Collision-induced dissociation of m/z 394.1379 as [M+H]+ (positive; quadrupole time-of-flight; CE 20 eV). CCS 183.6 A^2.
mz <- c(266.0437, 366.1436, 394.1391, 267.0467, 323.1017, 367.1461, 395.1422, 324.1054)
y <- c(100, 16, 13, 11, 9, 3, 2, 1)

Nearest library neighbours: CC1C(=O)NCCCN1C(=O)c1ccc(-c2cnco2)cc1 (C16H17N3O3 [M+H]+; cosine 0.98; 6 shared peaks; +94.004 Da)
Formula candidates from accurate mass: C15H30Cl2FNO3S (-0.3 ppm), C19H18F3N3O3 (+1.5 ppm), C17H26ClFNO4P (+8.7 ppm); 139 CHNOPSFCl formulas within 10 ppm
Suggest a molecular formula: C19H18F3N3O3
Main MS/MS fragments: 366.1436 C18H19F3N3O2+; 323.1017 C16H14F3N2O2+; 266.0437 C13H7F3NO2+
What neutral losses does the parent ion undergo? CO (carbon monoxide) to 366.1436
Please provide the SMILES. c1(C(=O)N2CCCNC(=O)C2C)ccc(Oc2ccc(C(F)(F)F)cn2)cc1
